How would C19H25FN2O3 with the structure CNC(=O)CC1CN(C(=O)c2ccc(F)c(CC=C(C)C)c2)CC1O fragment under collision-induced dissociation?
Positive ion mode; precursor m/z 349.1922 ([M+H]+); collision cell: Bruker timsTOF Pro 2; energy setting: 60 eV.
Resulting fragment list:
peak_list <- data.frame(mz = c(68.0497, 103.0544, 109.0453, 115.0545, 123.0608, 127.0547, 128.0626, 130.0770, 133.0454, 135.0610, 143.0859, 146.0528, 147.0610, 148.0687, 150.0306, 191.0877),
  intensity = c(10, 12, 52, 37, 36, 19, 100, 9, 45, 20, 25, 16, 46, 50, 11, 42),
  assignment = c("C4H6N+", NA, "C7H6F+", NA, NA, "C10H7+", "C10H8+", "C10H10+", NA, NA, "C11H11+", "C10H7F+", "C10H8F+", "C10H9F+", NA, "C12H12FO+"))
